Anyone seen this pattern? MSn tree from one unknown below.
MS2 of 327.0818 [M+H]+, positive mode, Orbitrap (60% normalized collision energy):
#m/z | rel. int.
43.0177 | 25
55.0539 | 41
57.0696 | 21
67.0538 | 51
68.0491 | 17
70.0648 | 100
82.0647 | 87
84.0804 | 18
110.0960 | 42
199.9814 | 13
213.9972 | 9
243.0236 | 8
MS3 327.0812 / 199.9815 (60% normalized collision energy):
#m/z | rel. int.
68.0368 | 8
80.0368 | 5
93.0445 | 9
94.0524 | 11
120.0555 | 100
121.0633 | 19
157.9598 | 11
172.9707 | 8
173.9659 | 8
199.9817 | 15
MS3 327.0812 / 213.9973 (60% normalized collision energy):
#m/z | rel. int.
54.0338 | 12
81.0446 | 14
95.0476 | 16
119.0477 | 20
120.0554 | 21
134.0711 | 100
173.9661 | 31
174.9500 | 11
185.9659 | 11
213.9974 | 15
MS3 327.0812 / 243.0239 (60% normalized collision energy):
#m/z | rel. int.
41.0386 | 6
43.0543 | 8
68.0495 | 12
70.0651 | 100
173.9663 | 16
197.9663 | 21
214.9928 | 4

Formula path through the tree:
C13H20BrN4O+, minus C7H13NO gives C6H7BrN3+
C13H20BrN4O+, minus C6H11NO gives C7H9BrN3+
C13H20BrN4O+, minus C5H8O gives C8H12BrN4+
Question: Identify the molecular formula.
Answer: C13H19BrN4O
Question: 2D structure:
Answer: Brc1cnc(NC2CCN(C3CCOCC3)C2)nc1
